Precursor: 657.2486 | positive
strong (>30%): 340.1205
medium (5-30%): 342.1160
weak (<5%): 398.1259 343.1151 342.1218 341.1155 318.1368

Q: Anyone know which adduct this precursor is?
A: [2M+Na]+
Q: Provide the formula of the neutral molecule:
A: C17H20ClN3O
Q: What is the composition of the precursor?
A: C34H40Cl2N6NaO2+
Q: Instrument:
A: Bruker timsTOF Pro 2
Q: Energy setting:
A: 20 eV
Q: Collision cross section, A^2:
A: 264.7
